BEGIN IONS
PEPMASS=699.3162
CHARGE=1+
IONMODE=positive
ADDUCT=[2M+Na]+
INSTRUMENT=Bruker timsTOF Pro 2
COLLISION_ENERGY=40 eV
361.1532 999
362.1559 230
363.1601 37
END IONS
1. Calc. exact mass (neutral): 338.1630
2. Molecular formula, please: C20H22N2O3
3. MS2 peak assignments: 361.1532 C20H22N2NaO3+
